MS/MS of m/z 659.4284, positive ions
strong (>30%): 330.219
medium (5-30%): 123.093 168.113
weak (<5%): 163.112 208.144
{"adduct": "[2M+H]+", "formula": "C19H27N3O2", "fragments": "330.219 C19H28N3O2+; 168.113 C8H14N3O+; 123.093 C7H11N2+", "smiles": "COc1cccc(CC(C)(C)NC(=O)C(C)c2c(C)n[nH]c2C)c1", "name": "2-(3,5-dimethyl-1H-pyrazol-4-yl)-N-[1-(3-methoxyphenyl)-2-methylpropan-2-yl]propanamide", "instrument": "Bruker timsTOF Pro 2", "collision_energy": "40 eV", "ccs": "259.1"}
